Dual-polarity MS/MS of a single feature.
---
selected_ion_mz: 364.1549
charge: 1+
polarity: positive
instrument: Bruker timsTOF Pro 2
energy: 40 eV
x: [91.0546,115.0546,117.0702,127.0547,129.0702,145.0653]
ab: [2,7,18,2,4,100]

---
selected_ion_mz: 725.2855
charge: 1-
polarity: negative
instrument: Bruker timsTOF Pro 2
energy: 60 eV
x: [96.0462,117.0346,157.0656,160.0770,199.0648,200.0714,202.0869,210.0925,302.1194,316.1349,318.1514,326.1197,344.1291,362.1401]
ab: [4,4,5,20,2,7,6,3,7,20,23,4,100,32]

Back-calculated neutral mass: 363.1476 from 364.1549 as [M+H]+; 363.1464 from 725.2855 as [2M-H]-.
FORMULA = C22H21NO4
FRAGMENTS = from the [2M-H]- precursor, 362.1401 C22H20NO4-, 344.1291 C22H18NO3-, 318.1514 C21H20NO2-, 316.1349 C21H18NO2-, 160.0770 C10H10NO-
SMILES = CC(NC(=O)CC1(C(=O)O)Cc2ccccc2C1)c1cc2ccccc2o1
